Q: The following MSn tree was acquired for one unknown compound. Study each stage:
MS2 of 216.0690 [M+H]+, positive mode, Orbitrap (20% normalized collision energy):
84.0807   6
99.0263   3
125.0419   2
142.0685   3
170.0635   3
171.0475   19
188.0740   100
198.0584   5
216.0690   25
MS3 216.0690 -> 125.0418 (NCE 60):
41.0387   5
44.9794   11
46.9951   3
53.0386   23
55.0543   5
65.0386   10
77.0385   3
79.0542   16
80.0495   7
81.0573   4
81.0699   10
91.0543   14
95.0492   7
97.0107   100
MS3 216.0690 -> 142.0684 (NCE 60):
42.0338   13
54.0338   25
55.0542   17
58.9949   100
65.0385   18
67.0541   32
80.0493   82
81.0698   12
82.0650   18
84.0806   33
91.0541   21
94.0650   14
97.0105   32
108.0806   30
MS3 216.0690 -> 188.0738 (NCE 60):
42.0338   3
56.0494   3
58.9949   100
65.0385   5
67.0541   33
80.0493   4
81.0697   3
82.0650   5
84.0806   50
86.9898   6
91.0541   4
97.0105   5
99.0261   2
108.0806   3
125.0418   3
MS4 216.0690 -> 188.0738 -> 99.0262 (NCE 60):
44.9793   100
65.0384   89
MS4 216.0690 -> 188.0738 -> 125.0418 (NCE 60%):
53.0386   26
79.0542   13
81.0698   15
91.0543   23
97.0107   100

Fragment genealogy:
C9H14NO3S+ -(C2H5NO3)-> C7H9S+
C9H14NO3S+ -(C2H2O3)-> C7H12NS+
C9H14NO3S+ -(CO)-> C8H14NO2S+ -(C3H7NO2)-> C5H7S+
C9H14NO3S+ -(CO)-> C8H14NO2S+ -(CH5NO2)-> C7H9S+
Predicted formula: C9H13NO3S. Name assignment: (8S)-10-OXO-6-THIA-9-AZASPIRO[4.5]DECANE-8-CARBOXYLIC ACID. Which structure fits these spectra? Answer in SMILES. O=C(O)C1CSC2(CCCC2)C(=O)N1.
